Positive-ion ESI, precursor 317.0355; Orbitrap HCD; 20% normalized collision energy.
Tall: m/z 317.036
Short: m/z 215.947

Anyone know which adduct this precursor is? [M+H]+. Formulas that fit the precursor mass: C15H10Cl2N4 (-0.1 ppm), C20H9ClO2 (-2.8 ppm), C11H11ClFN4O2P (-3.1 ppm), C15H6F2N2O4 (-4.2 ppm), C13H9ClN6S (-5.0 ppm); 46 CHNOPSFCl formulas within 5 ppm. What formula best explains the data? C15H10Cl2N4. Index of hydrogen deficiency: 12.
